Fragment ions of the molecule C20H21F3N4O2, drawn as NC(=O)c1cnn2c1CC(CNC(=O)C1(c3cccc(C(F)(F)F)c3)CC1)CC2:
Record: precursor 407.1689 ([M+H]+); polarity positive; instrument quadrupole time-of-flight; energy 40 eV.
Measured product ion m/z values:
strong | 161.0715 390.1436 [C20H19F3N3O2+]
medium | 179.0823 185.0579 [C10H8F3+] 316.1055 [C17H13F3N3+] 372.1322 [C20H17F3N3O+]
weak | 226.0838 [C12H11F3N+] 370.1360 [C20H18F2N3O2+]
CCS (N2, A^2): 193.6
